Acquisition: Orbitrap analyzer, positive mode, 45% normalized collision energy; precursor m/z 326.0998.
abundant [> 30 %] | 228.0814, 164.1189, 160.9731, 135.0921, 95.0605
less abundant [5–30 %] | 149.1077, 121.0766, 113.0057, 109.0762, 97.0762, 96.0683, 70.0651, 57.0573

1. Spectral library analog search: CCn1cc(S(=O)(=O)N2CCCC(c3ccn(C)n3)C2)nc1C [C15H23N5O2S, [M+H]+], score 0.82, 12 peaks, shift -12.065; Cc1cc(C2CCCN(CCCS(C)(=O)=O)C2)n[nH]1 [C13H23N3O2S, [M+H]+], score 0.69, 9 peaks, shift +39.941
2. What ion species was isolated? [M+H]+
3. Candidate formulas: C22H15NS (0.0 ppm), C14H19N3O2S2 (+2.0 ppm), C10H20Cl2F3N3O (-3.2 ppm); 34 CHNOPSFCl formulas within 5 ppm
4. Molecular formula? C14H19N3O2S2
5. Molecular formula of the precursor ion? C14H20N3O2S2+
6. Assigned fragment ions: 228.0814 C9H14N3O2S+, 135.0921 C8H11N2+, 95.0605 C5H7N2+
7. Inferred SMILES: Cc1ccc(S(=O)(=O)N2CCCC(c3ccn(C)n3)C2)s1
